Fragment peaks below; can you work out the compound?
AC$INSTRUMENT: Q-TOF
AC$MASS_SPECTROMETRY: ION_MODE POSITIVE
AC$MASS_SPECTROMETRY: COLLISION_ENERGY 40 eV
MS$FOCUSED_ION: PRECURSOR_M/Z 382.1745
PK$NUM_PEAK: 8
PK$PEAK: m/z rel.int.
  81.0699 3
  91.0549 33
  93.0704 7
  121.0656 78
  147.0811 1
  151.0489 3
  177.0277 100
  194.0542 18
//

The [M+H]+ assignment implies a neutral mass of 382.1745 - 1.0073 = 381.1672 Da.
Filtering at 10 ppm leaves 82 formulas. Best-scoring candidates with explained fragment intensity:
C19H22F3N3O2 +2.1 ppm, 100%
C17H19N9O2 +2.8 ppm, 100%
C21H23N3O4 -4.3 ppm, 100%
Both C19H22F3N3O2 and C17H19N9O2 account for the product ions equally. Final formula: C19H22F3N3O2 (+2.1 ppm, RDBE 9).
My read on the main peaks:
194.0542 C6H7F3N3O+, loss of C13H16O
177.0277 C6H4F3N2O+, loss of C13H19NO
93.0704 C7H9+, loss of C12H14F3N3O2
81.0699 C6H9+, loss of C13H14F3N3O2
Annotation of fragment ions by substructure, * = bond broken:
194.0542 *NC(=O)c1cnn(CC(F)(F)F)c1
177.0277 *C(=O)c1cnn(CC(F)(F)F)c1
81.0699 *CC1(*)CCCC1
Structure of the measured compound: N-{[1-(2-methoxyphenyl)cyclopentyl]methyl}-1-(2,2,2-trifluoroethyl)-1H-pyrazole-4-carboxamide, C19H22F3N3O2, COc1ccccc1C1(CNC(=O)c2cnn(CC(F)(F)F)c2)CCCC1.
